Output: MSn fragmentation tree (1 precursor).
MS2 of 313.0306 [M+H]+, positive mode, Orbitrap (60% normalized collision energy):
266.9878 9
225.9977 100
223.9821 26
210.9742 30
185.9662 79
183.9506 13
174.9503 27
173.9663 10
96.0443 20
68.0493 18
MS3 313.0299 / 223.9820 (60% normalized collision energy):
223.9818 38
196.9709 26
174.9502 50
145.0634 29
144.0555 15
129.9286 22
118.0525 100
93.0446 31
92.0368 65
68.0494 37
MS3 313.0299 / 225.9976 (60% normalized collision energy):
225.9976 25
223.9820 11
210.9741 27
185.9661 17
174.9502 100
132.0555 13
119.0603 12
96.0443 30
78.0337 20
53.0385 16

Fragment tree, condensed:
C11H14BrN4O2+, minus C3H7NO2 gives C8H7BrN3+
C11H14BrN4O2+, minus C3H5NO2 gives C8H9BrN3+
{"formula": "C11H13BrN4O2", "smiles": "O=C1OCCN1C1CCN(c2ncc(Br)cn2)C1"}
